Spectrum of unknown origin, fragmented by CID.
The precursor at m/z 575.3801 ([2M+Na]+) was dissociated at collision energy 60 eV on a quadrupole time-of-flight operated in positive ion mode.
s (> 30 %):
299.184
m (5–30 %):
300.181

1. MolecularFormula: C15H24N4O
2. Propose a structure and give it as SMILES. CN1CCCC2(CCN(C(=O)CCc3c[nH]cn3)C2)C1
